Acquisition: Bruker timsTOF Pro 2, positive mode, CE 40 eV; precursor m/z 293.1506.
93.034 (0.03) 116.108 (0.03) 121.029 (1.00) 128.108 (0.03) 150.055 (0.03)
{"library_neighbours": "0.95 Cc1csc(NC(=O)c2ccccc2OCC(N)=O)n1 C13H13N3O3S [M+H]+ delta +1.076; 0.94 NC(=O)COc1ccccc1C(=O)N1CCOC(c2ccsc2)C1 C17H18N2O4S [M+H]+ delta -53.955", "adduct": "[M+H]+", "formula": "C15H20N2O4", "fragments": "128.108 C7H14NO+; 121.029 C7H5O2+", "smiles": "CC1COCCN(C(=O)c2ccccc2OCC(N)=O)C1"}
